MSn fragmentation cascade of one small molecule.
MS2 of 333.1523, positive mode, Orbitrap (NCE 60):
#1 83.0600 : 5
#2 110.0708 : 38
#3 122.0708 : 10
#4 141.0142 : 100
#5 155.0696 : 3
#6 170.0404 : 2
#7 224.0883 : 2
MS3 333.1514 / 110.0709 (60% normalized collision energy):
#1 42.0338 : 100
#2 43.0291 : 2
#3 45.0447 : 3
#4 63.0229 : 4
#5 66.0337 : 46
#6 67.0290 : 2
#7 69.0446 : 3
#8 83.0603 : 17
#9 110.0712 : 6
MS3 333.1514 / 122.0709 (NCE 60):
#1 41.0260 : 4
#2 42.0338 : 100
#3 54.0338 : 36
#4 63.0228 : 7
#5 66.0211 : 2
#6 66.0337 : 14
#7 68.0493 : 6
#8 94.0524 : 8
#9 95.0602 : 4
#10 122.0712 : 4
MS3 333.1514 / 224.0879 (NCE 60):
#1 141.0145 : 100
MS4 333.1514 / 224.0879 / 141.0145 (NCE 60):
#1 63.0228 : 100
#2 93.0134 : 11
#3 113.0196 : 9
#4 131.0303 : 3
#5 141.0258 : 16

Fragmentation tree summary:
C17H19F2N4O+, minus C12H11F2NO gives C5H8N3+
C17H19F2N4O+, minus C11H11F2NO gives C6H8N3+
C17H19F2N4O+, minus C5H7N3 gives C12H12F2NO+, minus C5H9N gives C7H3F2O+
Question: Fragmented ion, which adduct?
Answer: [M+H]+
Question: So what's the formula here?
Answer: C17H18F2N4O
Question: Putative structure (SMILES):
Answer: Cc1cc(NC2CCN(C(=O)c3c(F)cccc3F)CC2)ncn1
